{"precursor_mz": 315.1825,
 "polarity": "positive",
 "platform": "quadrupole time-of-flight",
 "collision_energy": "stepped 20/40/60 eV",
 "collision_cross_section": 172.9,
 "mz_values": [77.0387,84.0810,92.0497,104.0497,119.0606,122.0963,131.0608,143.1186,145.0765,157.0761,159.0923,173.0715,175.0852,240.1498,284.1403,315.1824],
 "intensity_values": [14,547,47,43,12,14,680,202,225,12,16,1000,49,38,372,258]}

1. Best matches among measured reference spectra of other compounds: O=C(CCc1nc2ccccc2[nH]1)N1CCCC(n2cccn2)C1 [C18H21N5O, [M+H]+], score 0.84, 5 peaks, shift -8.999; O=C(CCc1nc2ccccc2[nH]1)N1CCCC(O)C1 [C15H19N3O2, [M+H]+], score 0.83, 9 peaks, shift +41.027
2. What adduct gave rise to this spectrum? [M+H]+
3. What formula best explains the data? C17H22N4O2
4. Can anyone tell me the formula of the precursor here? C17H23N4O2+
5. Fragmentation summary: 284.1403 C16H18N3O2+; 173.0715 C10H9N2O+; 145.0765 C9H9N2+; 131.0608 C8H7N2+; 84.0810 C5H10N+
6. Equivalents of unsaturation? 9
7. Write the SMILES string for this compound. CNC(=O)C1CCCCN1C(=O)CCc1nc2ccccc2[nH]1
